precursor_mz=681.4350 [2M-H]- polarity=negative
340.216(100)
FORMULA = C19H27N5O
FRAGMENTS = 340.216 C19H26N5O-
INSTRUMENT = Bruker timsTOF Pro 2
COLLISION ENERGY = 40 eV
